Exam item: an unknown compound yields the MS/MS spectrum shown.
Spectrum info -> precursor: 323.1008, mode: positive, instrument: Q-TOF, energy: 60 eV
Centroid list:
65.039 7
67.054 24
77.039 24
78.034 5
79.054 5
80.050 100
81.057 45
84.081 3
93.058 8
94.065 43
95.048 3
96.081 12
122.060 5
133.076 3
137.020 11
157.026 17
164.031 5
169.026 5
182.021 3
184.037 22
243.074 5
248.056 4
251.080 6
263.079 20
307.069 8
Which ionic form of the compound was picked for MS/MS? [M+H]+
Monoisotopic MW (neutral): 322.0929
Which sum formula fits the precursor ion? C16H14F3N2O2+
Key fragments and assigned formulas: 263.079 C14H10F3N2+, 157.026 C8H4F3+, 77.039 C6H5+
Peak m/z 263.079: C14H10F3N2+
Precursor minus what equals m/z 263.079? C2H4O2
Diagnostic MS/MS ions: 77.039 = phenyl
Identify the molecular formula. C16H13F3N2O2
What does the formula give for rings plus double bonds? 10
Substructure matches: carboxylic acid, benzene ring, pyrimidine, aryl fluoride
Deduced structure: CC(C)c1nc(C=Cc2cc(F)c(F)c(F)c2)ncc1C(=O)O
